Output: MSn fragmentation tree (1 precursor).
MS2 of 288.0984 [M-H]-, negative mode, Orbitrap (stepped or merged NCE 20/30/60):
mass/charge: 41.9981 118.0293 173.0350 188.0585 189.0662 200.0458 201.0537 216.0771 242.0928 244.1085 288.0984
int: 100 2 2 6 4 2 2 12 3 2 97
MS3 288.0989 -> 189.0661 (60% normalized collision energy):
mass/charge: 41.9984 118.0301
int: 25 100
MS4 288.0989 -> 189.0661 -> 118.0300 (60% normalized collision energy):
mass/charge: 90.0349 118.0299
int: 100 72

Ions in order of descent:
C14H14N3O4- -(C4H5NO2)-> C10H9N2O2-
Q: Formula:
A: C14H15N3O4
Q: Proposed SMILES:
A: COc1cccc(-c2noc(N3CCCC3C(=O)O)n2)c1
